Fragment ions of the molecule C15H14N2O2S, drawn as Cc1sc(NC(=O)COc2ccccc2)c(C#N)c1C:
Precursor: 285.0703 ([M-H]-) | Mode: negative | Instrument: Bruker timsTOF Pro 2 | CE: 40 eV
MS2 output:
81.976  3; 93.035  100 [C6H5O-]; 124.023  7 [C6H6NS-]; 136.024  4 [C7H6NS-]; 150.026  37 [C7H6N2S-]; 227.065  4 [C13H11N2S-]
Collision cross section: 170.8
